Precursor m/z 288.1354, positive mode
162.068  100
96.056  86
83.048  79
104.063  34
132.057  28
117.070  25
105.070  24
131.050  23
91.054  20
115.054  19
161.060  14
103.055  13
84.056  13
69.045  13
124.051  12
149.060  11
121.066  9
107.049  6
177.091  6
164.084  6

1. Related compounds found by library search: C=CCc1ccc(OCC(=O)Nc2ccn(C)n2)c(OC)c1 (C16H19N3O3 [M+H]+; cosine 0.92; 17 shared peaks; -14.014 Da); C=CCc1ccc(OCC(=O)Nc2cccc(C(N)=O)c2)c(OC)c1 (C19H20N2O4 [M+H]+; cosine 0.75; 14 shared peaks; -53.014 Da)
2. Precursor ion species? [M+H]+
3. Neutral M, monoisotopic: 287.1270
4. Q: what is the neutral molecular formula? C15H17N3O3
5. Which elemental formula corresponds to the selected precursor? C15H18N3O3+
6. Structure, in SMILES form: C=CCc1ccc(OCC(=O)Nc2cc[nH]n2)c(OC)c1
7. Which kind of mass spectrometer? Bruker timsTOF Pro 2
8. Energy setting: 40 eV
9. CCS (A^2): 170.1
